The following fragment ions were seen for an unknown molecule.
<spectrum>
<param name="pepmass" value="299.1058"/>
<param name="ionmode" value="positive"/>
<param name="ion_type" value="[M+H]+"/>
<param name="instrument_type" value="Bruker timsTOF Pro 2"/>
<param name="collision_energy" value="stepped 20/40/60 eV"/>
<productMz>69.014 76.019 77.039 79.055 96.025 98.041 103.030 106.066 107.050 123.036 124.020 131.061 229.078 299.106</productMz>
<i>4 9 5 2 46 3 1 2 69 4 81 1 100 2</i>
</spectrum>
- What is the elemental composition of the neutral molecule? C14H11FN6O
- Translate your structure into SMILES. O=C(Nc1ccc(Cc2nnn[nH]2)cc1)c1ccncc1F
- Compound: 3-fluoro-N-{4-[(1H-1,2,3,4-tetrazol-5-yl)methyl]phenyl}pyridine-4-carboxamide
